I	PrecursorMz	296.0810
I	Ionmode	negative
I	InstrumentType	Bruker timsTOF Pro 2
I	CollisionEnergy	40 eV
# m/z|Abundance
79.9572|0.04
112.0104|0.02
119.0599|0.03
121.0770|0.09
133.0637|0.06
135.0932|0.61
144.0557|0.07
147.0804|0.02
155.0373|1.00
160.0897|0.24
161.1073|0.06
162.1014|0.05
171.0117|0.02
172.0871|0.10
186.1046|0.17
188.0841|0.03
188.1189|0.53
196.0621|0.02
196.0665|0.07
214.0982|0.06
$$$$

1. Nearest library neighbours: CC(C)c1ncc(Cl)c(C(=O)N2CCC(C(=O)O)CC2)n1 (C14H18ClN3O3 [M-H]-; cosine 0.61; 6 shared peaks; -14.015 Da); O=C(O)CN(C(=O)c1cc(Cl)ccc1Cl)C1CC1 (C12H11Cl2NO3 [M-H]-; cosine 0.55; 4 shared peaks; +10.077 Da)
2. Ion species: [M-H]-
3. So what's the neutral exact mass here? 297.0880
4. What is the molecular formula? C13H16ClN3O3
5. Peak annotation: 188.1189 C11H14N3-, 186.1046 C11H12N3-, 155.0373 C7H8ClN2-
6. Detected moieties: carboxylic acid; amide; pyrrolidine; pyrimidine; aryl chloride
7. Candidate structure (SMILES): CC(C)c1ncc(Cl)c(C(=O)N2CCCC2C(=O)O)n1
